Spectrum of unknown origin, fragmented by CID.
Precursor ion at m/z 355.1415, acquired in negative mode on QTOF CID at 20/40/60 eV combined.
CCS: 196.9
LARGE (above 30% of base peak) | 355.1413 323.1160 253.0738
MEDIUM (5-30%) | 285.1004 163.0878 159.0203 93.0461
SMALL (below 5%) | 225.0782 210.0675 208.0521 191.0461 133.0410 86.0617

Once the [M-H]- adduct is accounted for, M = 355.1415 + 1.0073 = 356.1488 Da.
72 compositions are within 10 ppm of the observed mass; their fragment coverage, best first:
C18H20N4O4 +0.9 ppm, 100%
C16H25N2O5P -3.7 ppm, 100%
C11H17FN10O3 +5.2 ppm, 100%
Tie-break: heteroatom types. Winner C18H20N4O4 (+0.9 ppm, RDBE 11); runner-up C16H25N2O5P needs more element kinds.
Assigned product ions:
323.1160 C17H15N4O3-, loss of methanol (CH4O)
285.1004 C14H13N4O3-, loss of C4H6O
253.0738 C13H9N4O2-, loss of C5H10O2
191.0461 C9H7N2O3-, loss of C9H12N2O
163.0878 C9H11N2O-, loss of C9H8N2O3
159.0203 C8H3N2O2-, loss of C10H16N2O2
93.0461 C5H5N2-, loss of C13H14N2O4
On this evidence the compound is methyl N-{3-[2-(2-methylpropanamido)pyridine-4-amido]phenyl}carbamate (C18H20N4O4), SMILES COC(=O)Nc1cccc(NC(=O)c2ccnc(NC(=O)C(C)C)c2)c1.
